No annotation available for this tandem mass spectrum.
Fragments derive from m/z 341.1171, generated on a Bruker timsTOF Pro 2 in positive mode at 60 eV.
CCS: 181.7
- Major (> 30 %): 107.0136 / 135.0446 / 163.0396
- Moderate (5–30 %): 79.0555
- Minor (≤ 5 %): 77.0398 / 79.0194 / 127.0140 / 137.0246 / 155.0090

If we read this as [M+H]+, the neutral should be 341.1171 - 1.0073 = 340.1098 Da.
formula_candidates=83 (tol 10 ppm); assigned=C15H20N2O5S; error=+1.6 ppm; rdbe=7
MS2 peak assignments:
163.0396 C9H7O3+, loss of C6H14N2O2S
135.0446 C8H7O2+, loss of C7H14N2O3S
107.0136 C6H3O2+, loss of C9H18N2O3S
79.0555 C6H7+, loss of C9H14N2O5S
79.0194 C5H3O+, loss of C10H18N2O4S
Solution: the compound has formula C15H20N2O5S and SMILES CS(=O)(=O)NC1CCN(C(=O)c2ccc3c(c2)OCCO3)CC1.
